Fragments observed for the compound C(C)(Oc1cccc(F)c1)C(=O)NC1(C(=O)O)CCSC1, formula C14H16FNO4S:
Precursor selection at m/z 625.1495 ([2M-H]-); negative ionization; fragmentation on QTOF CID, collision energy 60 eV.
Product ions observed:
# High (above 30% of base peak)
222.093 [C12H13FNO2-] 150.072 [C9H9FN-] 111.025 [C6H4FO-]
# Low (below 5%)
200.040 182.064 312.071 [C14H15FNO4S-]
CCS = 249.5
